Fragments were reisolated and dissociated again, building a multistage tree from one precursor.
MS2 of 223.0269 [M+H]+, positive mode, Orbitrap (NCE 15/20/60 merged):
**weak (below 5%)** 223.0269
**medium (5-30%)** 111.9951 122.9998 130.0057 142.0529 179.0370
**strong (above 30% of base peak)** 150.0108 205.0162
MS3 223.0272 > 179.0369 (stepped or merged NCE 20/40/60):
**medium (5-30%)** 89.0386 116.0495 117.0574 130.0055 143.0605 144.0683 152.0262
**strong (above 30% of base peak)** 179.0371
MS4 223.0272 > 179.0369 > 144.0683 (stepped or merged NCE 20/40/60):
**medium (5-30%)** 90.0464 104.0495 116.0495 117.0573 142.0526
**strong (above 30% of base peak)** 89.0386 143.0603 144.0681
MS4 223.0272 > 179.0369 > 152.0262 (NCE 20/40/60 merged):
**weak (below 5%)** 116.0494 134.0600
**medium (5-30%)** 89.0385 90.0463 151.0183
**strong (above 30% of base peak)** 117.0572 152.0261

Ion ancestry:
C10H8ClN2O2+ -(CO2)-> C9H8ClN2+ -(Cl)-> C9H8N2+
C10H8ClN2O2+ -(CO2)-> C9H8ClN2+ -(CHN)-> C8H7ClN+
1. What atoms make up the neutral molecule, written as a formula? C10H7ClN2O2
2. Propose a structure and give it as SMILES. O=C(O)c1cccn1-c1ncccc1Cl
